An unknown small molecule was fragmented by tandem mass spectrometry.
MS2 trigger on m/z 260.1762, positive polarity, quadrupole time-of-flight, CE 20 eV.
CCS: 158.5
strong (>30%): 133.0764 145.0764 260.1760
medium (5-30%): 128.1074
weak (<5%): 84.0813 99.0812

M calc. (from [M+H]+): 260.1762 - 1.0073 = 259.1689 Da
Exam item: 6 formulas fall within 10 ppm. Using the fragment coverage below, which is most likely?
C15H21N3O +1.8 ppm, 99%
C12H22FN3O2 -2.6 ppm, 8%
C13H26NO2P -4.6 ppm, 8%
C8H18FN9 +7.7 ppm, 50%
Fragment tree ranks C15H21N3O first (+1.8 ppm, RDBE 7).
Fragment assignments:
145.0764 C9H9N2+, loss of C6H13NO
133.0764 C8H9N2+, loss of C7H13NO
128.1074 C7H14NO+, loss of C8H8N2
Explained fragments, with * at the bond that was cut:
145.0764 *Cc1nc2ccccc2n1C
133.0764 *c1nc2ccccc2n1C
128.1074 *CNC(C)C1CCCO1
It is [(1-methyl-1H-1,3-benzodiazol-2-yl)methyl][1-(oxolan-2-yl)ethyl]amine, C15H21N3O; SMILES string C1CCOC1C(C)NCc1nc2ccccc2n1C.
